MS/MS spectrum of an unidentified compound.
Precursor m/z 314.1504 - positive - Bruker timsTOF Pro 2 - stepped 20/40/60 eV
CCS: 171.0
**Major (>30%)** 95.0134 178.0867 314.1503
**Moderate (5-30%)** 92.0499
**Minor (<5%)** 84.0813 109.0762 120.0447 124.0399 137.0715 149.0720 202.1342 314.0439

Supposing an [M+H]+ ion, M works out to 314.1504 - 1.0073 = 313.1431 Da.
With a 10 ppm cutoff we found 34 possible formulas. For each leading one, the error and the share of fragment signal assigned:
C17H19N3O3 +1.5 ppm, 100%
C14H20FN3O4 -2.1 ppm, 100%
C12H20ClN7O +4.3 ppm, 100%
C11H20N7O2P +4.8 ppm, 100%
C10H16FN9O2 +6.5 ppm, 100%
Fragment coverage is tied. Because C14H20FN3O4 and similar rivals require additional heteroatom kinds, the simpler C17H19N3O3 is chosen (+1.5 ppm; RDBE 10).
Here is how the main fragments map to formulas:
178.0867 C10H12NO2+, loss of C7H8N2O
95.0134 C5H3O2+, loss of C12H17N3O
92.0499 C6H6N+, loss of C11H14N2O3
84.0813 C5H10N+, loss of C12H10N2O3; tetrahydropyridinium (piperidine type)
Rough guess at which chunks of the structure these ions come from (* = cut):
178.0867 *C1CCN(C(=O)c2ccoc2)CC1
95.0134 *C(=O)c1ccoc1
92.0499 *c1cccc(C)n1
84.0813 *C1CCN(*)CC1
The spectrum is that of N-[1-(furan-3-carbonyl)piperidin-4-yl]-6-methylpyridine-2-carboxamide, C17H19N3O3, SMILES Cc1cccc(C(=O)NC2CCN(C(=O)c3ccoc3)CC2)n1.
